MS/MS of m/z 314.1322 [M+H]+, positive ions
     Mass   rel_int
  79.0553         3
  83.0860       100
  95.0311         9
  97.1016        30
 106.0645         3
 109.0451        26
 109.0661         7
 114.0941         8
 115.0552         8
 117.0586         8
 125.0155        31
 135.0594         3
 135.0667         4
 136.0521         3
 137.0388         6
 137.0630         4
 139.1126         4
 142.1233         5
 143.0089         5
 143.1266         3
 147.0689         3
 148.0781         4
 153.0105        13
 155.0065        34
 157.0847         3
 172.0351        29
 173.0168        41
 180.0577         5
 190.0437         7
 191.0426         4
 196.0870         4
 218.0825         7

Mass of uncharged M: 313.1245
Formulas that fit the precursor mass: C16H21ClFNO2 (+1.4 ppm), C12H22F2NO4P (-1.7 ppm), C13H22ClF2NO3 (-2.2 ppm), C14H17F2N3O3 (+3.6 ppm), C16H24ClNOS (-5.7 ppm); 36 CHNOPSFCl formulas within 10 ppm
Proposed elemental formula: C16H21ClFNO2
What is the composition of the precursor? C16H22ClFNO2+
Which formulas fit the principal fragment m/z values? 173.0168 C8H7ClFO+; 155.0065 C8H5ClF+; 83.0860 C6H11+
What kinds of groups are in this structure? amide; alcohol; benzene ring; aryl fluoride; aryl chloride
Inferred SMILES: CC1(CC(=O)NC(CO)c2cccc(Cl)c2F)CCCC1
MS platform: Bruker timsTOF Pro 2
Collision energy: 40 eV
Collision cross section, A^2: 173.3
